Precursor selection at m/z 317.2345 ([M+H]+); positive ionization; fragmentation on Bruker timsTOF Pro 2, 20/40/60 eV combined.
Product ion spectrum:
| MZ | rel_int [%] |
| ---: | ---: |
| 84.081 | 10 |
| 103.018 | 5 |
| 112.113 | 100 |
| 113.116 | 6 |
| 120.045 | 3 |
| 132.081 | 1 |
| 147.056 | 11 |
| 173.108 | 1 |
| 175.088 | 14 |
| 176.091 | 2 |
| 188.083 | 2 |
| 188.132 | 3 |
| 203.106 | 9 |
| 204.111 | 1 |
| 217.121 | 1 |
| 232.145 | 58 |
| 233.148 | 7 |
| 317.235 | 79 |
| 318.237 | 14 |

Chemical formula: C18H28N4O. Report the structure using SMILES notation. c1cc(C(N)=O)ccc1N1CCN(CCN2CCCCC2)CC1. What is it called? 4-{4-[2-(piperidin-1-yl)ethyl]piperazin-1-yl}benzamide.
